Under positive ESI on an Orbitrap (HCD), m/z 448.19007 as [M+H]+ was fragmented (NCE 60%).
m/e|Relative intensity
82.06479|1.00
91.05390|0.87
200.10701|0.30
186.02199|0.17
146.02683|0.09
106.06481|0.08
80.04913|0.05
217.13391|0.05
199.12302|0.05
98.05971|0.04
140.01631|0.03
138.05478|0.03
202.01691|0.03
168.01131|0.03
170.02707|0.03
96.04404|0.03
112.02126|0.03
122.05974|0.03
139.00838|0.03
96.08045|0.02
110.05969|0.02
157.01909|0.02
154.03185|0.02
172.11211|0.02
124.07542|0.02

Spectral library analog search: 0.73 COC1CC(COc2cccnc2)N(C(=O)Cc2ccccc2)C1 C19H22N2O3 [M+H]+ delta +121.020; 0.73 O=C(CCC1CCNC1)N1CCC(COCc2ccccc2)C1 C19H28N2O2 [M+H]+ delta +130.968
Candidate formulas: C22H29N3O5S (0.0 ppm), C19H33ClF3NO3S (+1.4 ppm), C15H23F6N7O2 (+2.4 ppm), C15H26F5N7OS (-2.6 ppm), C15H26FN9O4S (+3.5 ppm); 83 CHNOPSFCl formulas within 5 ppm
What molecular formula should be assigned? C22H29N3O5S
For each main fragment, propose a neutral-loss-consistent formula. 217.13391 C13H17N2O+; 200.10701 C13H14NO+; 186.02199 C7H8NO3S+; 146.02683 C5H8NO2S+; 106.06481 C7H8N+; 91.05390 C7H7+; 82.06479 C5H8N+; 80.04913 C5H6N+
What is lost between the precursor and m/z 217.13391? C9H13NO4S
How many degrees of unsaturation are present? 10
Groups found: ester, amide, sulfonamide, benzene ring, piperidine
Name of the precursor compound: ETHYL 4-{[4-(BENZYLCARBAMOYL)PIPERIDIN-1-YL]SULFONYL}-2,5-DIMETHYL-1H-PYRROLE-3-CARBOXYLATE
Predicted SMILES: CCOC(=O)c1c(C)[nH]c(C)c1S(=O)(=O)N1CCC(C(=O)NCc2ccccc2)CC1
